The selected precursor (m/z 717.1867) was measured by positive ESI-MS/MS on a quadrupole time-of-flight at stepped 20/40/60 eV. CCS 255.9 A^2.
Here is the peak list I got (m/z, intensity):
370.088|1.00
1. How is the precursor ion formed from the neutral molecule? [2M+Na]+
2. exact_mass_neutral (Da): 347.0981
3. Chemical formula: C15H16F3NO5
